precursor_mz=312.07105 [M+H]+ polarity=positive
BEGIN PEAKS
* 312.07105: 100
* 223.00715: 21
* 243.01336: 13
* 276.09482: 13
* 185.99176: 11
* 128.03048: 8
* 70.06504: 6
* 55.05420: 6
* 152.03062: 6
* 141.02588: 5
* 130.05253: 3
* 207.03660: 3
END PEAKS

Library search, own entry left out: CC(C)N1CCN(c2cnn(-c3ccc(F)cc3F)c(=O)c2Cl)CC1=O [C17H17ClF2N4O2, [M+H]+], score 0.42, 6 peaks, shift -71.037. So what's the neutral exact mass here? 311.0637. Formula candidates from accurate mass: C14H12ClF2N3O (+0.2 ppm), C11H15F2NO5S (-0.4 ppm), C13H13NO8 (-1.1 ppm), C14H17NO3S2 (-3.9 ppm); 27 CHNOPSFCl formulas within 5 ppm. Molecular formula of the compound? C14H12ClF2N3O. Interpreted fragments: 276.09482 C14H12F2N3O+, 243.01336 C10H6ClF2N2O+, 223.00715 C10H5ClFN2O+, 70.06504 C4H8N+, 55.05420 C4H7+. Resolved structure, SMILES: c1(F)ccc(-n2ncc(N3CCCC3)c(Cl)c2=O)c(F)c1. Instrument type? Orbitrap ID-X. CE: merged NCE 20/45/60.
